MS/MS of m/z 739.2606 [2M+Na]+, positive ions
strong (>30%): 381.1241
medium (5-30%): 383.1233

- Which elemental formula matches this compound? C19H22N2O3S
- Proposed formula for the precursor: C38H44N4NaO6S2+
- Peak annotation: 381.1241 C19H22N2NaO3S+
- Instrument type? Bruker timsTOF Pro 2
- CE: 20 eV
- CCS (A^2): 262.3
